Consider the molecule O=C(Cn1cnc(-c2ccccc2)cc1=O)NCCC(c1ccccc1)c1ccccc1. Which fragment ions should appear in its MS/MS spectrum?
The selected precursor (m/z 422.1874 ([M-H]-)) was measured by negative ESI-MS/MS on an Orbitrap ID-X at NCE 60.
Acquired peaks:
STRONG at m/z 41.9980 [CNO-] 185.0710 [C11H9N2O-].
MEDIUM at m/z 142.0654 [C10H8N-] 143.0606 [C9H7N2-] 157.0529 157.0765 [C10H9N2-] 158.0600 [C10H8NO-] 171.0553 [C10H7N2O-].
